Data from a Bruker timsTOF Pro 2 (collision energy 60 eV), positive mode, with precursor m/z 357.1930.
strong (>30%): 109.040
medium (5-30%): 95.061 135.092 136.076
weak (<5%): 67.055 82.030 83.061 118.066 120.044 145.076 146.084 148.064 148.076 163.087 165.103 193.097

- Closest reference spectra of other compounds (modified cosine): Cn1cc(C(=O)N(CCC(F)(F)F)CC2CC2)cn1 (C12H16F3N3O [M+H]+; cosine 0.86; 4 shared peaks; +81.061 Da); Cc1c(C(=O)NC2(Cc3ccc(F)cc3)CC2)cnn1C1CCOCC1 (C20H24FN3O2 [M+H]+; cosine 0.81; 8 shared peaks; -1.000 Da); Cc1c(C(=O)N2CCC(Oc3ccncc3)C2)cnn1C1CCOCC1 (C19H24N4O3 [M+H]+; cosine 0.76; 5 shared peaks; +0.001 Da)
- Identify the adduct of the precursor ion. [M+H]+
- Composition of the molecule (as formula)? C19H24N4O3
- Formula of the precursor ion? C19H25N4O3+
- MS2 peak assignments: 136.076 C8H10NO+, 135.092 C8H11N2+, 109.040 C5H5N2O+, 95.061 C5H7N2+, 83.061 C4H7N2+
- Substructures: amide; aniline nitrogen; benzene ring; pyrazole
- Annotation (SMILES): Cc1c(C(=O)Nc2ccc3c(c2)N(C)CCO3)cnn1C1CCOCC1
